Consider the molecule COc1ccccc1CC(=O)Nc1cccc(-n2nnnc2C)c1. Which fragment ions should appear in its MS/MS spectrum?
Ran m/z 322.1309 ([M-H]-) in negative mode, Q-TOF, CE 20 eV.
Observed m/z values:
{"m_z": [106.043, 121.066, 145.065, 146.073, 172.052, 247.086, 253.099, 262.099, 279.114, 290.105, 294.126, 322.132], "RelativeIntensity": [13, 5, 14, 13, 24, 6, 4, 7, 2, 10, 23, 100], "ann": ["", "C8H9O-", "", "", "", "", "", "", "", "C16H12N5O-", "", "C17H16N5O2-"]}
CCS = 179.6
